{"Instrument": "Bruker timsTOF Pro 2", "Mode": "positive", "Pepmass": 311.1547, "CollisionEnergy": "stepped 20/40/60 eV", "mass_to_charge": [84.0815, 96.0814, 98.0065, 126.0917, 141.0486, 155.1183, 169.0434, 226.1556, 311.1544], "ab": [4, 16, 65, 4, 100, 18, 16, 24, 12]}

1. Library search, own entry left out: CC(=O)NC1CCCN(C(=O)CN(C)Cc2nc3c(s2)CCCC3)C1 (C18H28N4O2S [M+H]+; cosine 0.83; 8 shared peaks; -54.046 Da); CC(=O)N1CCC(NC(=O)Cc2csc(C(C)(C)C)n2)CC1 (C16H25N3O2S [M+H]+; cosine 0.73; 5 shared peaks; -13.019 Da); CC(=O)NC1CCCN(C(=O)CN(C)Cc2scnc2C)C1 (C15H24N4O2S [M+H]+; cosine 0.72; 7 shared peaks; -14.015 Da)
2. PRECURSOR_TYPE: [M+H]+
3. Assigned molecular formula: C14H22N4O2S
4. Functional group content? amide, tertiary amine, piperidine, thiazole
5. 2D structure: CC(=O)NC1CCCN(C(=O)CN(C)Cc2nccs2)C1
6. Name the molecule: N-[1-(2-{methyl[(1,3-thiazol-2-yl)methyl]amino}acetyl)piperidin-3-yl]acetamide
